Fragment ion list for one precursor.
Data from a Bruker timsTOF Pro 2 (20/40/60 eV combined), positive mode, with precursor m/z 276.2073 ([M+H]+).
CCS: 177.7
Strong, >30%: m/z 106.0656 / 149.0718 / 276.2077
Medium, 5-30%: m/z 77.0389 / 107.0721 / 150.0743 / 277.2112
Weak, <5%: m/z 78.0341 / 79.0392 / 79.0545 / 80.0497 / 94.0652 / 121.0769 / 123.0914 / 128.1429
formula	C16H25N3O
smiles	Cc1ncccc1CNC(=O)NC1CC1CC(C)(C)C
